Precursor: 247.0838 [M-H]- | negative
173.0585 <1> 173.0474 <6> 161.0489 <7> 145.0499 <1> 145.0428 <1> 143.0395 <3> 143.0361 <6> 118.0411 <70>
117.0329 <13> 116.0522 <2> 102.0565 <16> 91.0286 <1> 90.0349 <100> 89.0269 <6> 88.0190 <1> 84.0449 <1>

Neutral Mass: 248.0909
Formula: C11H12N4O3
Fragments: 173.0474 C8H5N4O-; 161.0489 C7H5N4O-; 143.0361 C7H3N4-; 118.0411 C6H4N3-; 102.0565 C4H8NO2-
Groups: carboxylic acid; amide; benzene ring
Smiles: O=C(O)CCCNC(=O)c1ccc2[nH]nnc2c1
Instrument: Bruker timsTOF Pro 2
Collision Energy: 40 eV
Ccs: 157.5
